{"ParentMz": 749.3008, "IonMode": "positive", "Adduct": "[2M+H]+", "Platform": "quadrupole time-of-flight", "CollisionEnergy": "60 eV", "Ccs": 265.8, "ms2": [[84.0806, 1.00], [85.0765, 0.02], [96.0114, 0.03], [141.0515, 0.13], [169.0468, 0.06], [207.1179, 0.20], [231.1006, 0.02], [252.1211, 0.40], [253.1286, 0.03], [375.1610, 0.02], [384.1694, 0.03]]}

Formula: C17H24F2N2O3S
Diagnostic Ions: 84.0806 = tetrahydropyridinium (piperidine type)
Smiles: CCN(C1CCN(C(=O)CCc2c(F)cccc2F)CC1)S(C)(=O)=O
